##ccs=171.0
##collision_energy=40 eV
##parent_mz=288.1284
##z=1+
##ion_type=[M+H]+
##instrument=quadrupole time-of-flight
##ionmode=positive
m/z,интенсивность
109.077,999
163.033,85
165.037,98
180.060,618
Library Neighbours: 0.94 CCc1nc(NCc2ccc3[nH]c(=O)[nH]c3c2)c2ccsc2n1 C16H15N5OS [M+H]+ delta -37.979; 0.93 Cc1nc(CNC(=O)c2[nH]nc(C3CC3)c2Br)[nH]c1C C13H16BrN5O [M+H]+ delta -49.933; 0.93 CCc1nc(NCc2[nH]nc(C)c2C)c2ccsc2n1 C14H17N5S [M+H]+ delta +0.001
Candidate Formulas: C14H17N5S (+2.3 ppm), C13H21NO4S (+6.9 ppm), C8H22ClN5O2S (+9.9 ppm); 26 CHNOPSFCl formulas within 10 ppm
Formula: C14H17N5S
Precursor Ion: C14H18N5S+
Fragments: 180.060 C8H10N3S+, 165.037 C7H7N3S+, 109.077 C6H9N2+
Smiles: CCc1cc2c(NCc3[nH]nc(C)c3C)ncnc2s1
Name: N-[(3,4-dimethyl-1H-pyrazol-5-yl)methyl]-6-ethylthieno[2,3-d]pyrimidin-4-amine
